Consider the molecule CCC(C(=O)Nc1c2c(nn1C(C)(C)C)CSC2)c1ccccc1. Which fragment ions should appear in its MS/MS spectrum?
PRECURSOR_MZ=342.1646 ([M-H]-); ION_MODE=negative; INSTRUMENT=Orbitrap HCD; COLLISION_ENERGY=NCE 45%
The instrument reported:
tall, above 30% of base peak: 342.1637,286.1013,140.0283
medium, 5-30%: 166.0075,117.0706
short, below 5%: 196.0908
